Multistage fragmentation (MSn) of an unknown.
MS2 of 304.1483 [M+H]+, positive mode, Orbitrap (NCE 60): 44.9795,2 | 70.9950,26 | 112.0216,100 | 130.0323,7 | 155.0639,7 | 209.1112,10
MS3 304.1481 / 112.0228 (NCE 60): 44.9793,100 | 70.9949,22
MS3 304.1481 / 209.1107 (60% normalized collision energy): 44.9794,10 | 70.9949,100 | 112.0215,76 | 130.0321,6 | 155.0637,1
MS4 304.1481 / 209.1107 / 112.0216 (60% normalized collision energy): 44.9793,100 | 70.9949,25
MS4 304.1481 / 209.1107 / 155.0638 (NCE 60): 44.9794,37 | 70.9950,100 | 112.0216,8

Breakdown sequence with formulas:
C16H22N3OS+, minus C5H5NO gives C11H17N2S+, minus C6H11N gives C5H6NS+
C16H22N3OS+, minus C5H5NO gives C11H17N2S+, minus C4H6 gives C7H11N2S+
Question: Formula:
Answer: C16H21N3OS
Question: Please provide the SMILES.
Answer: Cc1nc(CN2CCCC(COc3ccncc3)C2)cs1
